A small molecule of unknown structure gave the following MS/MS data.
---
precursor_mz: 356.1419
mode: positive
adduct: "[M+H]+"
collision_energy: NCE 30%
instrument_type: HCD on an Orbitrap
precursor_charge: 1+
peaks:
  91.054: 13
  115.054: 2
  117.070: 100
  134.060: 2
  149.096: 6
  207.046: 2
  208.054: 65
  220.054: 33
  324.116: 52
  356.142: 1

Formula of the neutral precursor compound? C19H21N3O2S
Compound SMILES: COc1ccc(-c2nc(SCC(Cc3ccccc3)OC)n[nH]2)cc1
